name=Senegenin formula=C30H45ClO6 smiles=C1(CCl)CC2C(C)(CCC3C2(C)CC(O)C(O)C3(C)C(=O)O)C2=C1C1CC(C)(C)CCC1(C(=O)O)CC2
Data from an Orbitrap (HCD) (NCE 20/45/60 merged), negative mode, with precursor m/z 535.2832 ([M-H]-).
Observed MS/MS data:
423.287: 5; 481.294: 14 <C30H41O5->; 517.271: 11 <C30H42ClO5->; 535.282: 100 <C30H44ClO6->
